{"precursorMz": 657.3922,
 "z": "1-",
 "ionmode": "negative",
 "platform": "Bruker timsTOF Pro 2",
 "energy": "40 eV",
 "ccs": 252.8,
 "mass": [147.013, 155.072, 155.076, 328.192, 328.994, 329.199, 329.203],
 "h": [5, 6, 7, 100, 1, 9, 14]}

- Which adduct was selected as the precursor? [2M-H]-
- Monoisotopic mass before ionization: 329.1991
- Write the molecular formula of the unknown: C20H27NO3
- Formula, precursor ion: C40H53N2O6-
- Interpreted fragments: 328.192 C20H26NO3-; 155.076 C11H9N-; 155.072 C8H11O3-
- Annotated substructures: carboxylic acid; amide; benzene ring; pyrrolidine
- In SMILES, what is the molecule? c1ccccc1C1CC2CN(C(=O)C(CC(=O)O)CC(C)C)CC21
